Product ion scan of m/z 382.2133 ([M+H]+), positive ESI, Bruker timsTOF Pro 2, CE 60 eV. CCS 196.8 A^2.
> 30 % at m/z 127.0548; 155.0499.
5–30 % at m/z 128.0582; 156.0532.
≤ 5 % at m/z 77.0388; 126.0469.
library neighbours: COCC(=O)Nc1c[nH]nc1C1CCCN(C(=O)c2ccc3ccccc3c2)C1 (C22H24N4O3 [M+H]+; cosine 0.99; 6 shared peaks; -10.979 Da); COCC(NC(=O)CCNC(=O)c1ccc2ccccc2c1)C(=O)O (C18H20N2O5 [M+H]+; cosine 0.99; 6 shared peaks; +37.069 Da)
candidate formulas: C15H27N9OS (+0.3 ppm), C22H27N3O3 (+2.1 ppm), C17H36ClN3S2 (+5.5 ppm), C17H33F2N3S2 (-6.2 ppm), C16H32ClN3O5 (+7.8 ppm); 51 CHNOPSFCl formulas within 10 ppm
formula: C22H27N3O3
precursor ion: C22H28N3O3+
smiles: O=C(NC(C)C1CCCO1)N1CCN(C(=O)c2cccc3ccccc23)CC1
